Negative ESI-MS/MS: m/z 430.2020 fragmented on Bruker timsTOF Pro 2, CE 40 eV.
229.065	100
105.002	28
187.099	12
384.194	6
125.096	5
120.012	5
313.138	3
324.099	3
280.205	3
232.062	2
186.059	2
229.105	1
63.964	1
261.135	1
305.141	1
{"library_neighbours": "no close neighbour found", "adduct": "[M+HCOO]-", "formula": "C18H31N3O4S", "precursor_ion": "C19H32N3O6S-", "smiles": "O=C(NC1CCCN(S(=O)(=O)C2CC2)C1)N1CCCC(OC2CCC2)C1", "name": "3-cyclobutoxy-N-[(3R)-1-(cyclopropanesulfonyl)piperidin-3-yl]piperidine-1-carboxamide"}
